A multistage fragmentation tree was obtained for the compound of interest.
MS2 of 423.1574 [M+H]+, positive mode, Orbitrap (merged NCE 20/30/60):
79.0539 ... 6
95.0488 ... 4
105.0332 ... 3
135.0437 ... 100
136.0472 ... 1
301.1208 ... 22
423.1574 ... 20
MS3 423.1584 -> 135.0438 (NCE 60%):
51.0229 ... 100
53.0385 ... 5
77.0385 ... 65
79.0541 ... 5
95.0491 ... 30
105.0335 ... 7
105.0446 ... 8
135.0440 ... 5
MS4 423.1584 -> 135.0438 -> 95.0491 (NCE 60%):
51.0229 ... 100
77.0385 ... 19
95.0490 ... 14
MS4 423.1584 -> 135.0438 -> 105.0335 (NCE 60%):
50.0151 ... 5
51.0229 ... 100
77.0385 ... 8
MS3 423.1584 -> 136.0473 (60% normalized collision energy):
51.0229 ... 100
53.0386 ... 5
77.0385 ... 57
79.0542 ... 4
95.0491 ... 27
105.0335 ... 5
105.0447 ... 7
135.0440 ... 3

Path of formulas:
C21H20FN6O3+ -(C13H13FN6O)-> C8H7O2+ -(C2O)-> C6H7O+
C21H20FN6O3+ -(C13H13FN6O)-> C8H7O2+ -(CH2O)-> C7H5O+
What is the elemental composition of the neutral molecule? C21H19FN6O3. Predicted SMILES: c1cc(F)ccc1-n1ncc2c(NCCO)nc(NCc3ccc4c(c3)OCO4)nc21.
